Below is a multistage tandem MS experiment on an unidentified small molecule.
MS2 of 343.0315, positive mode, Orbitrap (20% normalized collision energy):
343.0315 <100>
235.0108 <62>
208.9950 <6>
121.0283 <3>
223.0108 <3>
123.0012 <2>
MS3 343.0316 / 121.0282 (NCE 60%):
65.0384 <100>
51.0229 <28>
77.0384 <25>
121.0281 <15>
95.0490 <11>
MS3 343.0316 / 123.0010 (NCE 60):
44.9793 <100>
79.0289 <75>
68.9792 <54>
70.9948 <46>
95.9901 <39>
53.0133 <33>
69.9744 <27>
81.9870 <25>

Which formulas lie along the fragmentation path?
C15H11N4O2S2+, minus C8H6N4S2 gives C7H5O2+
Q: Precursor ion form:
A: [M+H]+
Q: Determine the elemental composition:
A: C15H10N4O2S2
Q: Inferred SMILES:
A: c1csc(-c2nn3c(C4COc5ccccc5O4)nnc3s2)c1
